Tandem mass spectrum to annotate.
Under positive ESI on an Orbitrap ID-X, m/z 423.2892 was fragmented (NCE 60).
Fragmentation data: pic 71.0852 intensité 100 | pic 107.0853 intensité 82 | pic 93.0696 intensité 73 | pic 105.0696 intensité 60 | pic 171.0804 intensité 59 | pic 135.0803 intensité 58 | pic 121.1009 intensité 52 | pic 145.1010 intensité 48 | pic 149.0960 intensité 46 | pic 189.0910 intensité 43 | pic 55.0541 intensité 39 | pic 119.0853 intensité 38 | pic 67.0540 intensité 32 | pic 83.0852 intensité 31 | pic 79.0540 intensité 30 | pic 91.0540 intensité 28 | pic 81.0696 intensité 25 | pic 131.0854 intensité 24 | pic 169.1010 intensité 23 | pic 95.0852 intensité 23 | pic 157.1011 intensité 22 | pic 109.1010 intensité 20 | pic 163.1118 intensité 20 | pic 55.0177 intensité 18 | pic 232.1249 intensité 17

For [M+H-2H2O]+ the neutral molecule weighs 423.2892 + 35.0139 = 458.3031.
Within 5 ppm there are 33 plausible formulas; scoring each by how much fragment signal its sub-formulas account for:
C28H42O5 -0.4 ppm, 100%
C21H42N6O3S -1.9 ppm, 98%
C22H43N4O4P +1.9 ppm, 100%
C21H39FN6O4 +3.0 ppm, 100%
C26H41F3O3 +5.0 ppm, 94%
Coverage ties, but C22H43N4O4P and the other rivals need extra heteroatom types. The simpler C28H42O5 is right (-0.4 ppm; RDBE 8).
MS2 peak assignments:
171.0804 C12H11O+, loss of C16H28O2
135.0803 C9H11O+, loss of C19H28O2
121.1009 C9H13+, loss of C19H26O3
107.0853 C8H11+, loss of C20H28O3
105.0696 C8H9+, loss of C20H30O3
93.0696 C7H9+, loss of C21H30O3
71.0852 C5H11+, loss of C23H28O3
The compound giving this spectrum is 3,5,9,23-Tetrahydroxy-18,22-cycloergosta-6,8(14)-dien-11-one, C28H42O5, SMILES CC(C)C(C)C(O)C1CC23CC(=O)C4(O)C(=C2CCC3C1C)C=CC1(O)CC(O)CCC14C.
Which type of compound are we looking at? Steroids and steroid derivatives / Oxosteroids
